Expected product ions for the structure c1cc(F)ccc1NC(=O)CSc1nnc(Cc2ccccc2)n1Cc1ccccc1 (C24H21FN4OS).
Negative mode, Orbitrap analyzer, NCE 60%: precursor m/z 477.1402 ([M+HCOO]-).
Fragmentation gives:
(57.9751;67)[CNS-] (131.0606;7) (149.0271;18) (154.0124;8) (160.0217;16) (162.0013;14)[C8H4NOS-] (182.0066;8) (189.0356;97) (190.0433;33) (248.1181;19)[C16H14N3-] (267.1042;23) (279.0825;8) (280.0903;100)
